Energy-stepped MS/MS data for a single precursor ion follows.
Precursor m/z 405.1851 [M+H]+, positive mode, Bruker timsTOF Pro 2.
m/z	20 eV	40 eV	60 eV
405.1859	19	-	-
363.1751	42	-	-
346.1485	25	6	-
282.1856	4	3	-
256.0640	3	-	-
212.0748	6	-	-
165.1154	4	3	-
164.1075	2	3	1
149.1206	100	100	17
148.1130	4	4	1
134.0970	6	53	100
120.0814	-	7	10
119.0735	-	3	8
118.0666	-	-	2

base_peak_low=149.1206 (C10H15N+); base_peak_high=134.0970 (C9H12N+)
What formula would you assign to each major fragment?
363.1751 C19H27N2O3S+, 346.1485 C19H24NO3S+, 149.1206 C10H15N+, 134.0970 C9H12N+, 120.0814 C8H10N+
Empirical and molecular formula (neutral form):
C21H28N2O4S
Elucidated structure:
c1c(CCNC(C)=O)ccc(OC)c1S(=O)(=O)Nc1c(CC)cccc1CC
